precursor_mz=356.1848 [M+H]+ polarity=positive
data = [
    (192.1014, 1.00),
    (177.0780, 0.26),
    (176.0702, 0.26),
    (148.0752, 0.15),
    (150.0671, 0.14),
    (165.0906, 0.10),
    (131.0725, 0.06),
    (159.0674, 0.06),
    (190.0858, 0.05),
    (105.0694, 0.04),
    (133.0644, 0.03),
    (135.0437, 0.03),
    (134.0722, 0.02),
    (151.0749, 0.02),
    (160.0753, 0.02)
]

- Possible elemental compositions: C13H29N3O6S (-0.5 ppm), C15H26N5O3P (+0.6 ppm), C19H27F2NOS (-1.7 ppm), C21H25NO4 (-2.4 ppm), C19H24F3NO2 (+4.5 ppm); 22 CHNOPSFCl formulas within 5 ppm
- Identify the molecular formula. C21H25NO4
- Elemental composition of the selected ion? C21H26NO4+
- So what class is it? Alkaloids and derivatives / Protoberberine alkaloids and derivatives
- Write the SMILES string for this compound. COc1cc2c(cc1OC)C1Cc3ccc(OC)c(OC)c3CN1CC2
- What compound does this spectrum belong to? Rotundine
- MS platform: Orbitrap ID-X
- Which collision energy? 60% (normalized)
